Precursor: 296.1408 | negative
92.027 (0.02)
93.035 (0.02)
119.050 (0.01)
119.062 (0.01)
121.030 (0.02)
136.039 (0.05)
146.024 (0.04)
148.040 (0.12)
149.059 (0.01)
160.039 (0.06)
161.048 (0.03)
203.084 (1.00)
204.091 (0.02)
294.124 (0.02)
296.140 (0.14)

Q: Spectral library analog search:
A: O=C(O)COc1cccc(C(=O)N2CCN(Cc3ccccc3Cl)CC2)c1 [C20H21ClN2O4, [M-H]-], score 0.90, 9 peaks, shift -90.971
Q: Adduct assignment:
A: [M-H]-
Q: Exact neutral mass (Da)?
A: 297.1477
Q: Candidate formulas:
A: C17H19N3O2 (+1.2 ppm), C14H20FN3O3 (-2.7 ppm), C9H24ClN7S (-7.3 ppm); 22 CHNOPSFCl formulas within 10 ppm
Q: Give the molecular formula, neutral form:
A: C17H19N3O2
Q: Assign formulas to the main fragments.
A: 203.084 C11H11N2O2-, 161.048 C9H7NO2-, 160.039 C9H6NO2-, 148.040 C8H6NO2-, 146.024 C8H4NO2-, 136.039 C7H6NO2-
Q: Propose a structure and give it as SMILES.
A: O=C(c1cccc(O)c1)N1CCN(Cc2ccncc2)CC1
Q: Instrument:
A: Bruker timsTOF Pro 2
Q: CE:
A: 40 eV
Q: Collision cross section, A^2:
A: 182.9
